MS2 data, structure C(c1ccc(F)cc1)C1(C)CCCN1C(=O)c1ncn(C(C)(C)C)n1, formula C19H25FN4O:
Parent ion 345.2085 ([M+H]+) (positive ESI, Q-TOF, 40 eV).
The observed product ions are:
| m/z | relative abundance |
| ---: | ---: |
| 96.0203 | 387 |
| 109.0455 | 999 |
| 113.0465 | 284 |
| 123.0611 | 143 |
| 125.0466 | 255 |
| 135.0612 | 248 |
| 177.1082 | 51 |
| 289.1465 | 105 |
Collision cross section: 182.0
